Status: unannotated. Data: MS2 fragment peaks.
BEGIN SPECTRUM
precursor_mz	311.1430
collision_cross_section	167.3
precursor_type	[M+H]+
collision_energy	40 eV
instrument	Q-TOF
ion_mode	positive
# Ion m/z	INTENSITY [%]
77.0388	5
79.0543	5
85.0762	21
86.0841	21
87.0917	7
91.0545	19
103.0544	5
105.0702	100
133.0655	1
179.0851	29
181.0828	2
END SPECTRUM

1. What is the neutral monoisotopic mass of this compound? 310.1351
2. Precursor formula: C15H23N2O3S+
3. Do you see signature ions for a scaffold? 91.0545 = benzyl/tropylium; 77.0388 = phenyl
4. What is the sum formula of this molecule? C15H22N2O3S
5. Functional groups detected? amide; sulfonamide; benzene ring; piperazine
6. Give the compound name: 1-[4-(ethanesulfonyl)piperazin-1-yl]-3-phenylpropan-1-one
7. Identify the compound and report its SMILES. CCS(=O)(=O)N1CCN(C(=O)CCc2ccccc2)CC1
